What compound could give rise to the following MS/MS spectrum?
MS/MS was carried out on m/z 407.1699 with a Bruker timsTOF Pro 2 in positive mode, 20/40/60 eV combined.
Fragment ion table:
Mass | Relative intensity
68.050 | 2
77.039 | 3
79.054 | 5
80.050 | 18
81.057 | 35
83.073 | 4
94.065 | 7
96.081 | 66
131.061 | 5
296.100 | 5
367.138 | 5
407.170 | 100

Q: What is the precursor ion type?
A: [M+H]+
Q: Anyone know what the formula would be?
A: C20H21F3N4O2
Q: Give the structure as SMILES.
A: C#CCCN(C)CC(=O)N1CCC(c2nc(-c3ccccc3)no2)(C(F)(F)F)C1
